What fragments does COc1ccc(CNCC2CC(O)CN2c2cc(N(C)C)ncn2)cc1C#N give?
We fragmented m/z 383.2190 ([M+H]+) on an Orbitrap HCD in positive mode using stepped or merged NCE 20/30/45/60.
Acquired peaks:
221.1399 (999, C11H17N4O+), 383.2185 (293, C20H27N6O2+), 146.0601 (230, C9H8NO+), 203.1293 (136, C11H15N4+), 163.0979 (97, C8H11N4+), 91.0542 (93, C7H7+), 151.0979 (34, C7H11N4+), 177.1137 (34, C9H13N4+), 95.0604 (27, C5H7N2+), 119.0491 (21, C8H7O+)
